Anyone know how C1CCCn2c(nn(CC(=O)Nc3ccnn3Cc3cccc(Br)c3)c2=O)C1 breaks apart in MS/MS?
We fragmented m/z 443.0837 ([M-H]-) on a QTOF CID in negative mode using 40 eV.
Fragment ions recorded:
Intense (above 30% of base peak): 78.919 305.004 443.082 | Moderate (5-30%): 108.021 152.082 170.072 192.077 249.999 331.992 | Faint (below 5%): 234.099 277.996 331.983
CCS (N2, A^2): 194.3
